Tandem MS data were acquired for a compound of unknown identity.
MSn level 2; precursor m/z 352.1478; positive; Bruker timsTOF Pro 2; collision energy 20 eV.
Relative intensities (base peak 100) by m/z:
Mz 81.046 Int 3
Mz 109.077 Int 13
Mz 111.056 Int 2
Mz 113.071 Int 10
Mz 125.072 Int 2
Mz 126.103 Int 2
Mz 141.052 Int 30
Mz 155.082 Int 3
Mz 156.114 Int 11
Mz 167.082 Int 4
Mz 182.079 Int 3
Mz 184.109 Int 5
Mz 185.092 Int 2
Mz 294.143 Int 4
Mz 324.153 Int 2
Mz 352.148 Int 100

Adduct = [M+H]+
Formula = C17H19F2N3O3
Smiles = C1(OCc2nc(CC)no2)CN(C(=O)C(C)c2c(F)cccc2F)C1
